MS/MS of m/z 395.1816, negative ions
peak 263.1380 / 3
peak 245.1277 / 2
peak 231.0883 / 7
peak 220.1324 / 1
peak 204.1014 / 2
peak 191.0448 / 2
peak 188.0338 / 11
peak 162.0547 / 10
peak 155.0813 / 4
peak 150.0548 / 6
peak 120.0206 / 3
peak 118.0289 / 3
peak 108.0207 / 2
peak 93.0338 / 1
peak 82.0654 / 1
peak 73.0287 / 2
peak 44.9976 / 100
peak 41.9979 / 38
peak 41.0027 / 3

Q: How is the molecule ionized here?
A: [M+HCOO]-
Q: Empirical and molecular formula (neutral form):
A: C18H26N2O5
Q: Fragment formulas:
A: 188.0338 C10H6NO3-; 44.9976 CHO2-; 41.9979 CNO-
Q: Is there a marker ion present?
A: 41.9979 = cyanate
Q: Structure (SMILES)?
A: COC(=O)CCNC(=O)C(CC(C)C)NC(=O)c1ccc(OC)cc1
Q: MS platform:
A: Orbitrap ID-X
Q: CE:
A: NCE 60%
